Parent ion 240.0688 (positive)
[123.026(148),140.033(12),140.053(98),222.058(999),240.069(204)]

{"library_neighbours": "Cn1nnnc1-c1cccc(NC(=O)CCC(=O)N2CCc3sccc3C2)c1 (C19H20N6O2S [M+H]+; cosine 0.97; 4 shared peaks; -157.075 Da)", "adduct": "[M+H]+", "formula": "C11H13NO3S", "fragments": "222.058 C11H12NO2S+, 140.053 C7H10NS+, 123.026 C7H7S+", "groups": "carboxylic acid; amide; thiophene", "smiles": "O=C(O)CCC(=O)N1CCc2sccc2C1", "name": "4-oxo-4-{4H,5H,6H,7H-thieno[3,2-c]pyridin-5-yl}butanoic acid", "instrument": "Orbitrap ID-X", "collision_energy": "NCE 15"}
